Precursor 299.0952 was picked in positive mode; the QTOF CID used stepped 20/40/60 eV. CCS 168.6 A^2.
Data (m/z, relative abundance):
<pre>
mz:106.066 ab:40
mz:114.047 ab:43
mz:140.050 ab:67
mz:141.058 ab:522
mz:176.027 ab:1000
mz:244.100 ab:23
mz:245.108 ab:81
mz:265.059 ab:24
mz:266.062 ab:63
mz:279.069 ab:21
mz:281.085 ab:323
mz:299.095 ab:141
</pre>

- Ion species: [M+H]+
- Formula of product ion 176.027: C10H7ClN+
- What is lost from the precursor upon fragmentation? H2O (water) to 281.085
- From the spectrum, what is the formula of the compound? C17H15ClN2O
- Sum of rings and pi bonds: 11
- Inferred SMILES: OCc1cccc(NCc2cc(Cl)cc3cccnc23)c1
